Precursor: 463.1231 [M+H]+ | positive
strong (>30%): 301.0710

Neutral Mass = 462.1162
Formula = C22H22O11
Fragments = 301.0710 C16H13O6+
Class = Phenylpropanoids and polyketides > Isoflavonoids > O-methylated isoflavonoids
Smiles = O(C)c1cc(O)c2c(=O)c(-c3ccc(O)cc3OC3OC(CO)C(O)C(O)C3O)coc2c1
Instrument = Orbitrap ID-X
Collision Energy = 20% (normalized)
